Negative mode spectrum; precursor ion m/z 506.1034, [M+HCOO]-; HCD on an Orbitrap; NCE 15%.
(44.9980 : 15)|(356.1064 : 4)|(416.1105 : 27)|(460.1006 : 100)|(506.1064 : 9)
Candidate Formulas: C21H20FN3O6S (-1.1 ppm), C22H24NO6PS (-2.2 ppm), C20H19N3O10 (-4.0 ppm); 160 CHNOPSFCl formulas within 5 ppm
Formula: C21H20FN3O6S
Class: Organoheterocyclic compounds > Quinolines and derivatives > Quinoline carboxylic acids
Name: Prulifloxacin
Smiles: Cc1oc(=O)oc1CN1CCN(c2cc3c(cc2F)c(=O)c(C(=O)O)c2n3C(C)S2)CC1
